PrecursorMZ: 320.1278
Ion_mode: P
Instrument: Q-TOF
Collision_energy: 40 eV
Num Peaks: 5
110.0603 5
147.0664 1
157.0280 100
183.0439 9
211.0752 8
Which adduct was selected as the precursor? [M+H]+
Uncharged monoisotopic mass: 319.1200
Precursor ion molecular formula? C15H19ClN5O+
Interpreted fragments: 211.0752 C9H12ClN4+, 183.0439 C7H8ClN4+, 157.0280 C5H6ClN4+, 110.0603 C6H8NO+
Assignment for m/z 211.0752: C9H12ClN4+
The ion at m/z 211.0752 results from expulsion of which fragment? C6H7NO
Molecular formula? C15H18ClN5O
How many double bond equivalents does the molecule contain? 9
Groups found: aniline nitrogen; pyridine; piperidine; pyrimidine; aryl chloride
Give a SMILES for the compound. Cc1cnccc1OC1CCN(c2ncnc(N)c2Cl)CC1
